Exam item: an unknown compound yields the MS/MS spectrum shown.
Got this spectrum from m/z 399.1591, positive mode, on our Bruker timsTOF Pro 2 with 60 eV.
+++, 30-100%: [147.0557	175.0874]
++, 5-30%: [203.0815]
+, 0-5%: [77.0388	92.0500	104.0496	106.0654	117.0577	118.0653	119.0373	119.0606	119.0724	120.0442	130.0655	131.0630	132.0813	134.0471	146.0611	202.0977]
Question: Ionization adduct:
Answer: [M+H]+
Question: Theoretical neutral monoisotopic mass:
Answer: 398.1510
Question: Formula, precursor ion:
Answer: C21H24ClN4O2+
Question: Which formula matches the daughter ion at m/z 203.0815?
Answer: C11H11N2O2+
Question: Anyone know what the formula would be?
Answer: C21H23ClN4O2
Question: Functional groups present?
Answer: amide; secondary amine; urea; benzene ring; piperazine; aryl chloride
Question: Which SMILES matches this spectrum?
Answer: O=C(c1cccc(N2CCCNC2=O)c1)N1CCNC(c2cccc(Cl)c2)C1
